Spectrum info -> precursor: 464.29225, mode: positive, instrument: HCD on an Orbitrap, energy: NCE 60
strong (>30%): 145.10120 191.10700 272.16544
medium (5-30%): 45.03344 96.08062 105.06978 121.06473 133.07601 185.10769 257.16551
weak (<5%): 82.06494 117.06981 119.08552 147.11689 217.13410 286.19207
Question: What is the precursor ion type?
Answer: [M+H]+
Question: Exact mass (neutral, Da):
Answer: 463.2835
Question: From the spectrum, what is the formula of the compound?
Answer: C28H37N3O3
Question: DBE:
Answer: 12
Question: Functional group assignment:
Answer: carboxylic acid; tertiary amine; benzene ring; piperidine; imidazole
Question: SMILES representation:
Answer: CCOCCn1c(C2CCN(CCc3ccc(C(C)(C)C(=O)O)cc3)CC2)nc2ccccc21
Question: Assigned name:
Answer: Bilastine
